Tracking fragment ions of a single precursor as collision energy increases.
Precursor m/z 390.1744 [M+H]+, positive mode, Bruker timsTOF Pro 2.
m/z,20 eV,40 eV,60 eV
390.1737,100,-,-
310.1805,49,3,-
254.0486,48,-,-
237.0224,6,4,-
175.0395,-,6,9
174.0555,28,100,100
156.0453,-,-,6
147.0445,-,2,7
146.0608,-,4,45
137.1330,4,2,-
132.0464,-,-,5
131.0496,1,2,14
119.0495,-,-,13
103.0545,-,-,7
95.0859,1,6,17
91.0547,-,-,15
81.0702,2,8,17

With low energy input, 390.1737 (C21H28NO4S+) is the prominent product ion; with high energy input, 174.0555 (C10H8NO2+) is.
{"formula": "C21H27NO4S", "smiles": "C1CCC2(CCCC2)C(NC(=O)c2oc3ccccc3c2CS(C)(=O)=O)C1"}
